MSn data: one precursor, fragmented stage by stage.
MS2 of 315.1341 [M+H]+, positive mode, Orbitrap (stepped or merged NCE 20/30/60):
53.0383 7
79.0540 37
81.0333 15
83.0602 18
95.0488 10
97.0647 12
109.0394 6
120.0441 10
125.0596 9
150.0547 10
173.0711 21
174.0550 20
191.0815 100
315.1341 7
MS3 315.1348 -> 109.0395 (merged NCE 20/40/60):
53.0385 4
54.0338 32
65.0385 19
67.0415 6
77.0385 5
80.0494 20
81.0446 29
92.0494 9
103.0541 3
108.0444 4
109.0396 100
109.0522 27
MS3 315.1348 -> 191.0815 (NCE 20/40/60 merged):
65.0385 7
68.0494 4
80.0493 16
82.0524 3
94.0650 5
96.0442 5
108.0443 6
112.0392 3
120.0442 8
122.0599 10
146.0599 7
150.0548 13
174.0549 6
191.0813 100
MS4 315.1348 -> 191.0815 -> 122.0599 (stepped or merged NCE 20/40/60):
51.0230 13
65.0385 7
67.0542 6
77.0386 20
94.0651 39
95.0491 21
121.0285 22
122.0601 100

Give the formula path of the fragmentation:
C17H19N2O4+ -(C12H14O3)-> C5H5N2O+
C17H19N2O4+ -(C7H8O2)-> C10H11N2O2+ -(C3H3NO)-> C7H8NO+
Based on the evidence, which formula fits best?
C17H18N2O4
Elucidated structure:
c1ccc2c(c1)OCC(Cc1noc(C3CC4CCC3O4)n1)O2
